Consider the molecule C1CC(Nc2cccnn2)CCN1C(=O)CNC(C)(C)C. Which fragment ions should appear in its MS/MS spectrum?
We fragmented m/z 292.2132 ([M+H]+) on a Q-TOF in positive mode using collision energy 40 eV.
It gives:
179.130 100 (C9H15N4+)
84.081 71 (C5H10N+)
96.056 59 (C4H6N3+)
136.051 25
162.103 17 (C9H12N3+)
82.065 13 (C5H8N+)
236.151 13 (C11H18N5O+)
148.087 5 (C8H10N3+)
108.056 5 (C5H6N3+)
123.091 5 (C7H11N2+)
98.072 5
